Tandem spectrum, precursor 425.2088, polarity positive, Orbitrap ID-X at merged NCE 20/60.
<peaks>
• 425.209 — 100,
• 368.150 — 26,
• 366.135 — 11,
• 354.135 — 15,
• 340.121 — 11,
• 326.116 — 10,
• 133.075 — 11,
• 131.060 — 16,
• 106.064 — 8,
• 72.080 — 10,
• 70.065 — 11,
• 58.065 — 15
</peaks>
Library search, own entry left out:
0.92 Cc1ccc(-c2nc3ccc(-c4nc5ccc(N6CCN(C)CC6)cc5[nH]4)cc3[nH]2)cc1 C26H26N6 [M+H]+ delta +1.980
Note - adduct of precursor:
[M+H]+
Molecular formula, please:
C25H24N6O
Formula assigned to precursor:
C25H25N6O+
Assign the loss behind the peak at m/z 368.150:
C3H7N
Ring/double-bond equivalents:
17
Name:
meta-Hoechst
Elucidated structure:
n1c(-c2ccc3nc(-c4cccc(O)c4)[nH]c3c2)[nH]c2cc(N3CCN(C)CC3)ccc12
